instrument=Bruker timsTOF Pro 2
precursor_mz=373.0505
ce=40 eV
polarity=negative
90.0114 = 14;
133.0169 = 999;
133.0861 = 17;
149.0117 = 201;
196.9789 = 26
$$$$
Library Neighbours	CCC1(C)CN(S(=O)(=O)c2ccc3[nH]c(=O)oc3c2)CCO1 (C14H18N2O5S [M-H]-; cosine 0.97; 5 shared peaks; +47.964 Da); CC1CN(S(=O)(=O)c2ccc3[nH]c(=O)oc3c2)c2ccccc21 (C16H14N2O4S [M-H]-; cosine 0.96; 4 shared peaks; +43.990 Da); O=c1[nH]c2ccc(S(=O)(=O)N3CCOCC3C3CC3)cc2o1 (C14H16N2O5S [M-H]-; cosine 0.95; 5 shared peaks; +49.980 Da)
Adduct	[M-H]-
Formula	C17H14N2O6S
Smiles	COC(=O)c1ccc2c(c1)CCN2S(=O)(=O)c1ccc2[nH]c(=O)oc2c1
Name	methyl 1-[(2-oxo-2,3-dihydro-1,3-benzoxazol-6-yl)sulfonyl]-2,3-dihydro-1H-indole-5-carboxylate
